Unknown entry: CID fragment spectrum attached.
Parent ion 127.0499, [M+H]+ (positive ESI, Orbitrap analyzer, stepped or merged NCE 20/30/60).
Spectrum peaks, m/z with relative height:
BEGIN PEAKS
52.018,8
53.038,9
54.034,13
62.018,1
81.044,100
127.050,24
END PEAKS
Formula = C5H6N2O2
Smiles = O=C(O)Cn1cccn1
Name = 2-(1H-Pyrazol-1-Yl)Acetic Acid
